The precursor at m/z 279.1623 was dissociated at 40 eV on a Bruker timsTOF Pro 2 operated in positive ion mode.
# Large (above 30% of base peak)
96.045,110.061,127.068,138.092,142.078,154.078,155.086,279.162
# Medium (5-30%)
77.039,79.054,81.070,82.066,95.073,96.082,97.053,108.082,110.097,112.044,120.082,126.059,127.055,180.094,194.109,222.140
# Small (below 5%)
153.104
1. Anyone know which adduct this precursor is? [M+H]+
2. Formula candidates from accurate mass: C14H19FN4O (+2.6 ppm), C15H28Cl2 (-6.4 ppm), C7H16F2N10 (+8.2 ppm); 15 CHNOPSFCl formulas within 10 ppm
3. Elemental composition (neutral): C14H19FN4O
4. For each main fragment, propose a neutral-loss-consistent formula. 142.078 C6H9FN3+; 138.092 C8H12NO+; 110.061 C6H8NO+
5. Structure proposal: c1(N2CCCC3C(=O)N(C)CC32)ncnc(CC)c1F
